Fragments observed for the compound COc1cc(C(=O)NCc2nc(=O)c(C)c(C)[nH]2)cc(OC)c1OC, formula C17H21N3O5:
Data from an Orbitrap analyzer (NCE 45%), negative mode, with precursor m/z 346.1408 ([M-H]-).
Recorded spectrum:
DOMINANT, above 30% of base peak at m/z 150.066	153.018	180.042	316.092.
INTERMEDIATE, 5-30% at m/z 123.056	137.023	137.995	152.047	177.053	178.061	227.085	298.081	301.070	330.108	331.117	346.139.
